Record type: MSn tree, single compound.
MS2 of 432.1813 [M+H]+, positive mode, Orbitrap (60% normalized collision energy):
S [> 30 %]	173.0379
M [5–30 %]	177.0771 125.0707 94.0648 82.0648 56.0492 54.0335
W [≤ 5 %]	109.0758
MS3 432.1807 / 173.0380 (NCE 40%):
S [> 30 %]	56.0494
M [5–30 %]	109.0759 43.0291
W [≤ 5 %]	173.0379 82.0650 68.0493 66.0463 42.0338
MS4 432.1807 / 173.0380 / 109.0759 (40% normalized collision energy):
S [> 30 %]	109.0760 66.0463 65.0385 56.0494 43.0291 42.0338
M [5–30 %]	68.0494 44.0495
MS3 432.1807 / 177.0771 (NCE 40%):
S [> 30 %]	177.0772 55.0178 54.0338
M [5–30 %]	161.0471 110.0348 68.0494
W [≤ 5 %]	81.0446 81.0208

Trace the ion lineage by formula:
C19H26N7O3S+, minus C13H17N5O gives C6H9N2O2S+, minus O2S gives C6H9N2+
C19H26N7O3S+, minus C11H17N3O2S gives C8H9N4O+
- Anyone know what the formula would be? C19H25N7O3S
- Structure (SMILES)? Cc1nn(C)c(C)c1S(=O)(=O)N1CCC(COc2ccc3nnc(C4CC4)n3n2)C1
